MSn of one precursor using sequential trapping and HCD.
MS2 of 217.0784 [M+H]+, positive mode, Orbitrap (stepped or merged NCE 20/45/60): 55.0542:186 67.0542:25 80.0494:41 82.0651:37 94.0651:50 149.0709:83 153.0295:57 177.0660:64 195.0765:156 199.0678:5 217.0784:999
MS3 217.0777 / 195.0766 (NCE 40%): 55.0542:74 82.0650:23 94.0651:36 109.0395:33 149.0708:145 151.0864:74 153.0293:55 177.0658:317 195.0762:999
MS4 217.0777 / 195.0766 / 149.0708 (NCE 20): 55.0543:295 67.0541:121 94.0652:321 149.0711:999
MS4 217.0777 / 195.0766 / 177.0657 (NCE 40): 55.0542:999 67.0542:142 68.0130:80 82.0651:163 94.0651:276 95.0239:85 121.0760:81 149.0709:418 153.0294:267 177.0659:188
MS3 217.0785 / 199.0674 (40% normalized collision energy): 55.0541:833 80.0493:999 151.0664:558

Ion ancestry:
C9H11F2N2O2+, minus H2O gives C9H9F2N2O+
Formula	C9H10F2N2O2
Smiles	O=C(O)c1c(C(F)F)nc2n1CCCC2
